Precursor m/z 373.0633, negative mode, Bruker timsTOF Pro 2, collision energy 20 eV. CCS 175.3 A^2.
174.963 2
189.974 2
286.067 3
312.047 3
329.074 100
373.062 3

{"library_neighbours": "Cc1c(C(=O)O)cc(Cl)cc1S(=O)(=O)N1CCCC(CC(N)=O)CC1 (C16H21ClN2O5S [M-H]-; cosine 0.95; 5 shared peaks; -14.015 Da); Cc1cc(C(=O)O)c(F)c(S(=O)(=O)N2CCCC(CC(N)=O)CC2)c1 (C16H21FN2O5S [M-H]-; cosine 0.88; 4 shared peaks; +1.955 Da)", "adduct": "[M-H]-", "formula": "C15H19ClN2O5S", "fragments": "329.074 C14H18ClN2O3S-", "groups": "carboxylic acid, amide, sulfonamide, benzene ring, aryl chloride", "name": "4-{[4-(carbamoylmethyl)azepan-1-yl]sulfonyl}-2-chlorobenzoic acid", "smiles": "OC(=O)c1ccc(S(=O)(=O)N2CCCC(CC(N)=O)CC2)cc1Cl"}
